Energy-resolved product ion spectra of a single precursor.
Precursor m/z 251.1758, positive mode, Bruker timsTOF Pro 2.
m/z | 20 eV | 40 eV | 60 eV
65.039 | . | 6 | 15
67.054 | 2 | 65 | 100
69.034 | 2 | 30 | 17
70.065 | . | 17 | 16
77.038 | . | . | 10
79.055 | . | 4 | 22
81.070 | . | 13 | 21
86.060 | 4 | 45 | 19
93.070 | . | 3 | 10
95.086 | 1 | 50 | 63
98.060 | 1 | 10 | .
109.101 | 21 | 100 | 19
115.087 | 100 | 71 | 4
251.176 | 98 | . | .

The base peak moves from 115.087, C5H11N2O+, at the lowest energy to 67.054, C5H7+, at the highest.
Question: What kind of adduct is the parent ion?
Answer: [M+H]+
Question: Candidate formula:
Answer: C14H22N2O2
Question: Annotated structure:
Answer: CC1(C(N)=O)CN(C(=O)CC2CC3CCC2C3)C1
